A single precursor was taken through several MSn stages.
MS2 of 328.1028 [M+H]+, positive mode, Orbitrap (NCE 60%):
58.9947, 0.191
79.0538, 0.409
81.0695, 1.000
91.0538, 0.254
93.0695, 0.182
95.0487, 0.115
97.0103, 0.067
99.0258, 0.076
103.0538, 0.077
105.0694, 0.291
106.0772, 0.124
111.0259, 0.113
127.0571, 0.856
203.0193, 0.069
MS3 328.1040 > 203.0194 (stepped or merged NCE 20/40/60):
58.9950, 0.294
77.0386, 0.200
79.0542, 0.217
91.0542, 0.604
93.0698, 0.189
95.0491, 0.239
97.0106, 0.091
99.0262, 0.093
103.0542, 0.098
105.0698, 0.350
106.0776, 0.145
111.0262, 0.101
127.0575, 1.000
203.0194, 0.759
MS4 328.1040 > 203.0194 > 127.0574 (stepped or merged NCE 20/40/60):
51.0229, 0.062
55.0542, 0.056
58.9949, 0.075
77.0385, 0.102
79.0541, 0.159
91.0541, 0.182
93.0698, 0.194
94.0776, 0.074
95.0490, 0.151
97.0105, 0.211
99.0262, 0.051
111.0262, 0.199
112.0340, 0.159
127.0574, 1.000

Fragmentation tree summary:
C15H22NO3S2+ -(C7H11NO)-> C8H11O2S2+ -(CO2S)-> C7H11S+
FORMULA: C15H21NO3S2
SMILES: CC(C)(C)c1ccc(S(=O)(=O)NC(=O)C2CC=CCC2)s1
